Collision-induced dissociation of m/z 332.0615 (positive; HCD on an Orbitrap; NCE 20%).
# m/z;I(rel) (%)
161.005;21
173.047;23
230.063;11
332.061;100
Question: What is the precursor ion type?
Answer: [M+H]+
Question: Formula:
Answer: C16H14ClN3OS
Question: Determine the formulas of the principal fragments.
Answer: 230.063 C13H12NOS+, 161.005 C9H5OS+
Question: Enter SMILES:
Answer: O=C(c1cc2ccccc2s1)N1CC(Cn2cc(Cl)cn2)C1
